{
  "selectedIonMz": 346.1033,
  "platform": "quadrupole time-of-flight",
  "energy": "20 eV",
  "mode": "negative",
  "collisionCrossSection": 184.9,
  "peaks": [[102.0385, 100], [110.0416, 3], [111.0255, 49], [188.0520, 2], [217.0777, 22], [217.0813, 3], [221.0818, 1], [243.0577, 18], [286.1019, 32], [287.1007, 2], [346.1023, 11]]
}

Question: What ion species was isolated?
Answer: [M-H]-
Question: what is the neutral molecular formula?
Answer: C17H18FN3O2S
Question: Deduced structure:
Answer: O=C(NCc1cccnc1Oc1cccc(F)c1)N1CCSCC1
